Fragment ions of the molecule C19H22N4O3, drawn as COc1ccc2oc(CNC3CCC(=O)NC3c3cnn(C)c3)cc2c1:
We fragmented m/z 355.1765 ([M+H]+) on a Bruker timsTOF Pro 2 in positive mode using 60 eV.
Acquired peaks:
89.0386/9 C7H5+
90.0472/7 C7H6+
95.0596/14 C5H7N2+
105.0714/7
118.0420/100
146.0374/50
161.0609/88
196.0621/4 C12H8N2O+
